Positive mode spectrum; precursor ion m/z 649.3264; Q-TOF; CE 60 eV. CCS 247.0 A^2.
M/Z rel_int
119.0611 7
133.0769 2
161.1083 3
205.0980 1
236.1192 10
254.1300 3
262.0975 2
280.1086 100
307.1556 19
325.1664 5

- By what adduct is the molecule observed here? [2M+H]+
- Neutral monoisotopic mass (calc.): 324.1586
- What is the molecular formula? C18H20N4O2
- MS2 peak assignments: 325.1664 C18H21N4O2+; 307.1556 C18H19N4O+; 280.1086 C16H14N3O2+; 236.1192 C15H14N3+; 119.0611 C7H7N2+
- Which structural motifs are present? amide; benzene ring; pyrimidine
- SMILES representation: CCNC(=O)c1ccc(C)c(NC(=O)c2ccnc(C3CC3)n2)c1
- Putative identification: 2-cyclopropyl-N-[5-(ethylcarbamoyl)-2-methylphenyl]pyrimidine-4-carboxamide
